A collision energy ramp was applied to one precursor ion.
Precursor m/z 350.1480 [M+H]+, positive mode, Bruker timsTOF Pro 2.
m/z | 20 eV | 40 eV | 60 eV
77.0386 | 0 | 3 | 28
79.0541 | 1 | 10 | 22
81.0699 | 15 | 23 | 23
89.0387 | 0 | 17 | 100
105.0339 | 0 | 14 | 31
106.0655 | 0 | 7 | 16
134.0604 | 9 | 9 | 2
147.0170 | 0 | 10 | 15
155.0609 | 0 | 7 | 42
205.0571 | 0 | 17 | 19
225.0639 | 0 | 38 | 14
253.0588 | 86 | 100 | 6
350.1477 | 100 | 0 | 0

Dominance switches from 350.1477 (C18H19F3N3O+) to 89.0387 (C7H5+) across the collision energy range.
- Main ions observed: 253.0588 C12H8F3N2O+, 225.0639 C11H8F3N2+, 205.0571 C11H7F2N2+, 155.0609 C10H7N2+, 147.0170 C5H2F3N2+, 106.0655 C7H8N+, 105.0339 C7H5O+, 89.0387 C7H5+
- Predicted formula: C18H18F3N3O
- Which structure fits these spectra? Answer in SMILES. CC12CC(CN1C(=O)c1ccc(Cn3ccc(C(F)(F)F)n3)cc1)C2
